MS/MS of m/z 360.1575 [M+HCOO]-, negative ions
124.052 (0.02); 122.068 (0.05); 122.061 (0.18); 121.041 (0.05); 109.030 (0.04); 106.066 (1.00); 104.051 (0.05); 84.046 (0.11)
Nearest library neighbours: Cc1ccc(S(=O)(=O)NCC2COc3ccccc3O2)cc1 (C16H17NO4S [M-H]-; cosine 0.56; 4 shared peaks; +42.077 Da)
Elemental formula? C17H21N3O3
Looking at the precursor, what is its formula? C18H22N3O5-
Instrument: Bruker timsTOF Pro 2
CE: 40 eV
CCS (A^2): 189.6
